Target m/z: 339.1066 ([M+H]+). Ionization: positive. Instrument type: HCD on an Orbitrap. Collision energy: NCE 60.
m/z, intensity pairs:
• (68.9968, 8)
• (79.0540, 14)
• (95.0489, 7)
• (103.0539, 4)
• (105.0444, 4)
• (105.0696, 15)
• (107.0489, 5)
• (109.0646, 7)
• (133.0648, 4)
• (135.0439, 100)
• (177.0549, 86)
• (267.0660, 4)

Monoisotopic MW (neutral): 338.1002. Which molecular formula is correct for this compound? C16H18O8. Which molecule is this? Gerberinside. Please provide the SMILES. Cc1cccc2oc(=O)cc(OC3OC(CO)C(O)C(O)C3O)c12. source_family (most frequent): Asteraceae.
